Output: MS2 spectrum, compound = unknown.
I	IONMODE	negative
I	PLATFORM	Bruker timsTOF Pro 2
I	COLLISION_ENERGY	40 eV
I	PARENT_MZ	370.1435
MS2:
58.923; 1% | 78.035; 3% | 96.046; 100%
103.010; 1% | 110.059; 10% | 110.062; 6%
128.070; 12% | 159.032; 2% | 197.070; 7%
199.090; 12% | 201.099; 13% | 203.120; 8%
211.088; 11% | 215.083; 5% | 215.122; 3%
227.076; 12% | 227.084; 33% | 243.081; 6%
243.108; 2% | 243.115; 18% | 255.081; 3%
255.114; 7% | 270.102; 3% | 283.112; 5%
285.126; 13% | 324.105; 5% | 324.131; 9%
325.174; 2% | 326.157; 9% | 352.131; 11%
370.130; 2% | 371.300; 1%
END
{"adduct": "[M-H]-", "formula": "C19H21N3O5", "smiles": "Cc1nc(C)c(C(=O)Nc2cccc(C(=O)N3CCCCC3C(=O)O)c2)o1"}
